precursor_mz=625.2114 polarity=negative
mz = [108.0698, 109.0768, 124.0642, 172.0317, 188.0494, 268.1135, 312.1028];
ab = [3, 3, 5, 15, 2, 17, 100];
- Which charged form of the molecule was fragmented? [2M-H]-
- What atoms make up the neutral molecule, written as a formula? C13H19N3O4S
- Which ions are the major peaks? 109.0768 C6H9N2-
- Equivalents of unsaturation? 6
- SMILES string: CC(C)c1nc(S(=O)(=O)N2CC3(C)CC2(C(=O)O)C3)c[nH]1
- What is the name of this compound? 4-methyl-2-{[2-(propan-2-yl)-1H-imidazol-4-yl]sulfonyl}-2-azabicyclo[2.1.1]hexane-1-carboxylic acid
- Instrument: Bruker timsTOF Pro 2
- Energy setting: stepped 20/40/60 eV
- Collision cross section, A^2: 237.0
